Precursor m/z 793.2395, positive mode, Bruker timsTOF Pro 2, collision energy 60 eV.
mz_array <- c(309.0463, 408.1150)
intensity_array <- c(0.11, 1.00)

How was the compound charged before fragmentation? [2M+Na]+. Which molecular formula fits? C17H18F3N3O4. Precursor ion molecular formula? C34H36F6N6NaO8+.
